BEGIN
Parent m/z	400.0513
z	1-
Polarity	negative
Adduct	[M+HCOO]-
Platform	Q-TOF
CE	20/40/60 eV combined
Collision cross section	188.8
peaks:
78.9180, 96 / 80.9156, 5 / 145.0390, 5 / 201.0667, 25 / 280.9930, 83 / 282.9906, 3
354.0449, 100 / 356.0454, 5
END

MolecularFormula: C14H18BrN3O3. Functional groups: amide, alcohol, pyridine, piperidine, aryl bromide. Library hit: 2-[1-(3-bromopyridine-4-carbonyl)-3-hydroxypiperidin-3-yl]-N-methylacetamide. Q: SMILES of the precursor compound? CNC(=O)CC1(O)CCCN(C(=O)c2ccncc2Br)C1.
